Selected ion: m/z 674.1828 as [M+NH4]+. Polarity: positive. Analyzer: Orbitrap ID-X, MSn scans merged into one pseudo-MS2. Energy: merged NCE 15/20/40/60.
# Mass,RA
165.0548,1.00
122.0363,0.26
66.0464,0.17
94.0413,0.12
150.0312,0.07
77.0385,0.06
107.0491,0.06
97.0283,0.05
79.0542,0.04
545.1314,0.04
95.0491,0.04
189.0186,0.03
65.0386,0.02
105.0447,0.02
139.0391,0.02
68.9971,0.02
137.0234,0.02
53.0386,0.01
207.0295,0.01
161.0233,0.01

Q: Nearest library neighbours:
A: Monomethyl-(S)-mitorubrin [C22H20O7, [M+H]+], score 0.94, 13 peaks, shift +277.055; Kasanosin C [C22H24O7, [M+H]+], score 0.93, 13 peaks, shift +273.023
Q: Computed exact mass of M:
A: 656.1490
Q: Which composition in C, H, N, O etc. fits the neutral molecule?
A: C30H28N2O15
Q: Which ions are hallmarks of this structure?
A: 77.0385 = phenyl
Q: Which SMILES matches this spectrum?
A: C=C(Oc1cc(C(=O)OCC2OC(n3ccc(=O)[nH]c3=O)C(OC(C)=O)C2OC(=O)c2c(C)cc(O)cc2OC)ccc1O)C(=O)O
